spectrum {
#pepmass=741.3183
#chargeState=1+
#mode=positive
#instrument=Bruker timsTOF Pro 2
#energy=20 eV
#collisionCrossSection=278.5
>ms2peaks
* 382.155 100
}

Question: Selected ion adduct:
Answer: [2M+Na]+
Question: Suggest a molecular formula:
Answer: C19H22FN3O3
Question: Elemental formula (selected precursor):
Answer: C38H44F2N6NaO6+
